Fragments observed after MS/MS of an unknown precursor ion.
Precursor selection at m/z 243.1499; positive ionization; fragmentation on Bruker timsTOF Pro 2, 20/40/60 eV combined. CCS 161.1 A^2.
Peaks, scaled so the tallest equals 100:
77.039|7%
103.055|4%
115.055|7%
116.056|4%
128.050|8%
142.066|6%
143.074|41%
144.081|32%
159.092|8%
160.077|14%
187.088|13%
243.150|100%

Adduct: [M+H]+. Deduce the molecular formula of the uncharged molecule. C15H18N2O. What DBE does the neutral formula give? 8. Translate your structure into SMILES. Cc1cc(C(=O)NCC(C)C)c2ccccc2n1.
